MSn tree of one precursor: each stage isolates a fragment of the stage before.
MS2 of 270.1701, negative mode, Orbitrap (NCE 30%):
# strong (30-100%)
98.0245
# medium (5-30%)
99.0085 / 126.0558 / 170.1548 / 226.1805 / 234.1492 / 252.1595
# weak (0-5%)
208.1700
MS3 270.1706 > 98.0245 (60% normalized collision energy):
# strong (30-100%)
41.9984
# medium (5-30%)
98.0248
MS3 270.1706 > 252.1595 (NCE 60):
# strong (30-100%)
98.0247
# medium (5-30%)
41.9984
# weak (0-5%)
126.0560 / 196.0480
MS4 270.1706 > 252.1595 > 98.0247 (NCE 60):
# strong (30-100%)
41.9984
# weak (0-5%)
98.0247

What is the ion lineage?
C14H24NO4- -(C10H20O2)-> C4H4NO2-
C14H24NO4- -(H2O)-> C14H22NO3- -(C10H18O)-> C4H4NO2-
- Which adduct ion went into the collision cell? [M-H]-
- Formula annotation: C14H25NO4
- Chemical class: Lipids and lipid-like molecules > Fatty Acyls > Fatty amides
- SMILES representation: CCCCCCCC(=O)C(C)NC(=O)CCC(=O)O
